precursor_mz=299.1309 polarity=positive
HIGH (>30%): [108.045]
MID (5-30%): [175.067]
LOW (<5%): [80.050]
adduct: [M+H]+
candidate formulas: C15H22O4S (-0.9 ppm), C13H16F2N4O2 (-1.7 ppm), C16H15FN4O (+2.1 ppm), C12H23FO5S (-4.7 ppm), C11H22O9 (-9.3 ppm); 32 CHNOPSFCl formulas within 10 ppm
formula: C16H15FN4O
smiles: Cc1[nH]ccc1C(=O)NCc1ccn(-c2ccc(F)cc2)n1
instrument: Bruker timsTOF Pro 2
collision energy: 40 eV
ccs: 169.7
